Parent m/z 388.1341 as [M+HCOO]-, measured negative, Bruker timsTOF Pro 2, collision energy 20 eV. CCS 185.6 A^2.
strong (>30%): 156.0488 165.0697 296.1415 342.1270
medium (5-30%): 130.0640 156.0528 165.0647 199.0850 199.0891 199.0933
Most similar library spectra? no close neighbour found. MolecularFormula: C18H21N3O2S. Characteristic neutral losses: CH2O2 (formic acid from the adduct) to 342.1270. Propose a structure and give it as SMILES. Cn1c(C(=O)N2CSCC2C(=O)NCC2CC2)cc2ccccc21.
